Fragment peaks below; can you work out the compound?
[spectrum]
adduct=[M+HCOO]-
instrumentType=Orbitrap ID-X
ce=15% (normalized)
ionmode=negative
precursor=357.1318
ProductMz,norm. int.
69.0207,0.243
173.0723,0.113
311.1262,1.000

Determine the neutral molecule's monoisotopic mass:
312.1335
Parent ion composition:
C16H17N6O4-
Can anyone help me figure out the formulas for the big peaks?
311.1262 C15H15N6O2-, 173.0723 C10H9N2O-, 69.0207 CHN4-
Annotated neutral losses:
CH2O2 (formic acid from the adduct) to 311.1262
Provide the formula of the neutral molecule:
C15H16N6O2
Give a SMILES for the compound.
Cc1cc(=O)[nH]c2cc(NC(=O)CCCn3cnnn3)ccc12
